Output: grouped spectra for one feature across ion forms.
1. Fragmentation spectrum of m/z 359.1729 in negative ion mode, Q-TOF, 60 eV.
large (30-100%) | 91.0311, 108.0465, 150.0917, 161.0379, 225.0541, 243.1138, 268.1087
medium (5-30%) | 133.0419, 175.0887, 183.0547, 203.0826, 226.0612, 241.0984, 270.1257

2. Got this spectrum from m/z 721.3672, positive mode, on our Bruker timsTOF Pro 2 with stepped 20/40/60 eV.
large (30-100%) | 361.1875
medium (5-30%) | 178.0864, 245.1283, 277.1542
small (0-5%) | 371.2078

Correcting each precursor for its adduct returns 360.1802 from 359.1729 as [M-H]-, 360.1800 from 721.3672 as [2M+H]+.
1. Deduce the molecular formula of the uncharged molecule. C18H24N4O4
2. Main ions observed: from the [M-H]- precursor, 270.1257 C15H16N3O2-; 241.0984 C14H13N2O2-; 175.0887 C10H11N2O-; 108.0465 C6H6NO-; 91.0311 C5H3N2-
3. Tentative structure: COC1CC(c2nnc(C)o2)N(C(=O)c2cc(O)nc(CC(C)C)c2)C1
